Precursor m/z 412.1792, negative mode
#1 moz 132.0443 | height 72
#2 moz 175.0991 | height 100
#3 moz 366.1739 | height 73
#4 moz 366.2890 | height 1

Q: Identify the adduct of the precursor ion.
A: [M+HCOO]-
Q: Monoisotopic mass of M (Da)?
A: 367.1808
Q: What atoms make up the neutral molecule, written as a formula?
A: C20H22FN5O
Q: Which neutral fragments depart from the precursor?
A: CH2O2 (formic acid from the adduct) to 366.1739
Q: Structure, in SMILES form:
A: CC(C)n1ncc2cc(NC(=O)NC3CC(c4ccc(F)cc4)C3)cnc21
Q: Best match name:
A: 1-[1-(propan-2-yl)-1H-pyrazolo[3,4-b]pyridin-5-yl]-3-[(1r,3r)-3-(4-fluorophenyl)cyclobutyl]urea
Q: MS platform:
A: Bruker timsTOF Pro 2
Q: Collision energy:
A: stepped 20/40/60 eV
Q: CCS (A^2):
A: 211.9
